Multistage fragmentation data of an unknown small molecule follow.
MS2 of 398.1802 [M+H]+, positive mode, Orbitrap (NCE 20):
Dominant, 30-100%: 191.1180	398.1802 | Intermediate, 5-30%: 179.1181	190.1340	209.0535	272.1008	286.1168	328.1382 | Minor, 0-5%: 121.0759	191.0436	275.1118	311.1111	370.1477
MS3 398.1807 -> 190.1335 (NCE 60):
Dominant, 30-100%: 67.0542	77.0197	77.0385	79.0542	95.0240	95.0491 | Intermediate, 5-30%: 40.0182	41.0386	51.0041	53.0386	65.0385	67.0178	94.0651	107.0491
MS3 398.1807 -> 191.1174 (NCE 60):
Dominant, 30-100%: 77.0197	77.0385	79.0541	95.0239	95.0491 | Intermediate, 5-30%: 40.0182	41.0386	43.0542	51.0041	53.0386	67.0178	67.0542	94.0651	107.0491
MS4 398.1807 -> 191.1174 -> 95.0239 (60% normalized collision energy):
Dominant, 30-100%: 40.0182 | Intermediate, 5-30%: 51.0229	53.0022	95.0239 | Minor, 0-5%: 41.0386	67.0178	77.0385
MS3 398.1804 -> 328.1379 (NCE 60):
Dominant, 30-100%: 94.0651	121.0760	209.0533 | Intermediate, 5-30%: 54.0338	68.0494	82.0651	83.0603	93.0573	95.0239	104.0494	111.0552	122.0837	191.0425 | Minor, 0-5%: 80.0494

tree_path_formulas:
C18H23F3N5O2+ -(C7H7F3N2O2)-> C11H16N3+
C18H23F3N5O2+ -(C7H8F3N3O)-> C11H15N2O+ -(C7H12)-> C4H3N2O+
C18H23F3N5O2+ -(C4H6O)-> C14H17F3N5O+
{"formula": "C18H22F3N5O2", "smiles": "CC(C)c1nnc(C23CCC2CCN3C(=O)c2ccn(CCC(F)(F)F)n2)o1"}
